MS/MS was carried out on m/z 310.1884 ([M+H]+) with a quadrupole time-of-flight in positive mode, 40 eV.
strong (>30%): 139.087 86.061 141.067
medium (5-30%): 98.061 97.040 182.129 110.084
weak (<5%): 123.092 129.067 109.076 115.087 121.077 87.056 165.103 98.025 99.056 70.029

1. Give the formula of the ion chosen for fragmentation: C14H24N5O3+
2. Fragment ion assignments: 141.067 C6H9N2O2+; 139.087 C7H11N2O+; 98.061 C5H8NO+; 97.040 C4H5N2O+; 86.061 C4H8NO+
3. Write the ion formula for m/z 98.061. C5H8NO+
4. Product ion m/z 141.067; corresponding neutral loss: C8H15N3O
5. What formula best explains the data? C14H23N5O3
6. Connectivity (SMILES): CNC(=O)NCCC(=O)N1CCOCC1c1c(C)n[nH]c1C
